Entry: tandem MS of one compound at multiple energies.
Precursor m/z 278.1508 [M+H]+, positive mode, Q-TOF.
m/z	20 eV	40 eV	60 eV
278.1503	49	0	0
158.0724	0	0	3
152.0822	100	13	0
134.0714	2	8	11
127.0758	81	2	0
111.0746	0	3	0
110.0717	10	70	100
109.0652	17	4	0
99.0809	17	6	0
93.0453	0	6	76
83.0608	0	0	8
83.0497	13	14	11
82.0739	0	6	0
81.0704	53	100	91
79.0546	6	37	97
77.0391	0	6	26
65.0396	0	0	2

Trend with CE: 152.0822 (C7H10N3O+) dominant early, 110.0717 (C5H8N3+) dominant late.
1. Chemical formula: C14H19N3O3
2. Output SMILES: CC(=O)Nc1cccnc1NC(=O)C1CCCOCC1
3. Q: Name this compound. N-(3-acetamidopyridin-2-yl)oxepane-4-carboxamide
